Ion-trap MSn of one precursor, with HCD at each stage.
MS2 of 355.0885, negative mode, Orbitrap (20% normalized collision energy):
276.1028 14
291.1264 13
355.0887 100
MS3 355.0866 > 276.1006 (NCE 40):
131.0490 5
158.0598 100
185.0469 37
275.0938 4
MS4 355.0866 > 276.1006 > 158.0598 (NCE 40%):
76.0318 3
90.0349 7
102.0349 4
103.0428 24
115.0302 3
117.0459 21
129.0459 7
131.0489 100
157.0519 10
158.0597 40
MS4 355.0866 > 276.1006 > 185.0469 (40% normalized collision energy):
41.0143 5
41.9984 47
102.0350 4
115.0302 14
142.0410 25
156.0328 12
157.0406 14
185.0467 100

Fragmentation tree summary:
C17H15N4O3S- -(CH3O2S)-> C16H12N4O- -(C8H6O)-> C8H6N4-
C17H15N4O3S- -(CH3O2S)-> C16H12N4O- -(C7H7)-> C9H5N4O-
{"adduct": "[M-H]-", "formula": "C17H16N4O3S", "smiles": "CS(=O)(=O)Cc1ccc(C(=O)Nc2cccc(-c3ncn[nH]3)c2)cc1"}
